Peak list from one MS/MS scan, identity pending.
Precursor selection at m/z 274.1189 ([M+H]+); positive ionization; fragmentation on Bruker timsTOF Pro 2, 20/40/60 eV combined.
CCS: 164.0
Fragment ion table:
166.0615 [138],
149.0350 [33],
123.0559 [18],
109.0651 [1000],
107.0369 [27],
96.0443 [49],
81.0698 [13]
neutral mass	273.1113
formula	C14H15N3O3
rdbe	9
groups	furan
smiles	Cc1cc(CNc2nnc(-c3ccoc3C)o2)c(C)o1
